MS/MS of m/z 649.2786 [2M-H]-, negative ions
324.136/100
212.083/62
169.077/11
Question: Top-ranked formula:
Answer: C18H19N3O3
Question: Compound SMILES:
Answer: Cc1nc(-c2ccccc2)ncc1C(=O)NC1CCCC1C(=O)O
Question: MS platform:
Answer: Bruker timsTOF Pro 2
Question: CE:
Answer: 60 eV
Question: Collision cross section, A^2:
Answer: 250.1
